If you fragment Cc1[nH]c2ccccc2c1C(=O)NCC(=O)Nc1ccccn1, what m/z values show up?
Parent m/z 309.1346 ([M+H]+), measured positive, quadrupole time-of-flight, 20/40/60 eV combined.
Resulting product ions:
# +++ (>30%)
158.0608 [C10H8NO+]
# ++ (5-30%)
95.0605 [C5H7N2+]	103.0545	130.0657 [C9H8N+]	135.0557 [C7H7N2O+]	152.0827 [C7H10N3O+]	215.0824 [C12H11N2O2+]
# + (<5%)
77.0387 [C6H5+]
CCS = 175.4
